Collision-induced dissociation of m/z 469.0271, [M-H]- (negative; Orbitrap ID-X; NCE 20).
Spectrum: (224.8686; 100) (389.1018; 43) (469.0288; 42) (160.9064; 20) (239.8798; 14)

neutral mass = 470.0333
formula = C19H23BrN2O3S2
fragments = 389.1018 C19H21N2O3S2-; 239.8798 C4H3BrNO2S2-; 224.8686 C4H2BrO2S2-; 160.9064 C4H2BrS-
groups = amide, sulfonamide, benzene ring, piperidine, thiophene, aryl bromide
smiles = c1(C)ccccc1CNC(=O)C1(C)CCN(S(=O)(=O)c2ccc(Br)s2)CC1
name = 1-[(5-BROMOTHIOPHEN-2-YL)SULFONYL]-4-METHYL-N-[(2-METHYLPHENYL)METHYL]PIPERIDINE-4-CARBOXAMIDE
